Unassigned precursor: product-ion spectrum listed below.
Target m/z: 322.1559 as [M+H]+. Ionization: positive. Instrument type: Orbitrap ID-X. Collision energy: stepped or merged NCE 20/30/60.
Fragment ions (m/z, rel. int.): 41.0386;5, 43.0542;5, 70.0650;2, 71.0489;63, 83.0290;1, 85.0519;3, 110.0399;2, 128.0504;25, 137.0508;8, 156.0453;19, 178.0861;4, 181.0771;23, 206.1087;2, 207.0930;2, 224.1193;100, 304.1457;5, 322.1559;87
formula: C16H20FN3O3
smiles: Cc1cnc(C(=O)N2CCN(C(=O)C3CCCO3)CC2)c(F)c1
